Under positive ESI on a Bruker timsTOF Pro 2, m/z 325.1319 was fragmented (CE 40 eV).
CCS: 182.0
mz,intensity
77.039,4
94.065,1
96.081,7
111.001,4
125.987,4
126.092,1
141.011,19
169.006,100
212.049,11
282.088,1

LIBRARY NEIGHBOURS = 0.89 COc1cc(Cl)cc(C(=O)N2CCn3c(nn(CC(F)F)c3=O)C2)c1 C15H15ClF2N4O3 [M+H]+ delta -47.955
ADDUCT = [M+H]+
FORMULA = C16H21ClN2O3
FRAGMENTS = 169.006 C8H6ClO2+, 141.011 C7H6ClO+, 125.987 C6H3ClO+, 111.001 C6H4Cl+, 96.081 C6H10N+
DIAGNOSTIC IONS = 77.039 = phenyl
SMILES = COc1cc(C(=O)N2CCOC3CCN(C)CC32)ccc1Cl
NAME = 4-(4-chloro-3-methoxybenzoyl)-6-methyl-octahydro-2H-pyrido[4,3-b][1,4]oxazine
